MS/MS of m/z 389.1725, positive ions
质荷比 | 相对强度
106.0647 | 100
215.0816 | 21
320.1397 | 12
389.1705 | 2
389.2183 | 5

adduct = [M+H]+
neutral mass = 388.1648
formula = C21H20N6O2
smiles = O=C(CCCc1nc(=O)c2ccccc2[nH]1)Nc1ccc(Cn2cncn2)cc1
instrument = Orbitrap ID-X
collision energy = 20% (normalized)
